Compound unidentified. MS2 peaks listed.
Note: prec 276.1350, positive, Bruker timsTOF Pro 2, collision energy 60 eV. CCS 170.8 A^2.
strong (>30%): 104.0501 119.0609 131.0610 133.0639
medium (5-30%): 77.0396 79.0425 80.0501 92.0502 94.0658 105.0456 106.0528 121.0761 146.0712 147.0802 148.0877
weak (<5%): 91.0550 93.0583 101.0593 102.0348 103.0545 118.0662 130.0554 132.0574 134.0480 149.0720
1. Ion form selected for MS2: [M+H]+
2. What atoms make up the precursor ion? C14H18N3O3+
3. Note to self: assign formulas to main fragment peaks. 148.0877 C8H10N3+, 146.0712 C8H8N3+, 131.0610 C8H7N2+, 119.0609 C7H7N2+, 77.0396 C6H5+
4. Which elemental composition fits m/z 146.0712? C8H8N3+
5. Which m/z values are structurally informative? 77.0396 = phenyl
6. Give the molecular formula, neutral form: C14H17N3O3
7. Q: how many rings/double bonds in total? 8
8. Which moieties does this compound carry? ester; amide; methoxy; benzene ring; pyrazole
9. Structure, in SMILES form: COC(=O)CCCC(=O)Nc1cc(C)c2cn[nH]c2c1
